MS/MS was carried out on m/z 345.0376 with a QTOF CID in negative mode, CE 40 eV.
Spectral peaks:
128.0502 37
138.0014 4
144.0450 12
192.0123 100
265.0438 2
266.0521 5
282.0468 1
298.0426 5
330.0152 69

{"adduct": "[M-H]-", "neutral_losses": "CH3 (a methyl radical) to 330.0152", "formula": "C16H14N2O3S2", "smiles": "O=S(=O)(Nc1ccc(S(C)=O)cc1)c1ccc2ncccc2c1"}
